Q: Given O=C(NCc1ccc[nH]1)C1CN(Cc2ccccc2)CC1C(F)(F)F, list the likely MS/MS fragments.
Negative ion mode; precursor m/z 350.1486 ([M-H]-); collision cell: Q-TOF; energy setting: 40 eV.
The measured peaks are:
Dominant (30-100%):
92.014 112.020
Intermediate (5-30%):
91.029 156.082 [C11H10N-] 184.080 231.093
Minor (0-5%):
89.022 [C4H3F2-] 120.027 [C4H4F2NO-] 168.085 171.053 211.087 212.089 [C11H12F2NO-]
Collision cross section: 178.3
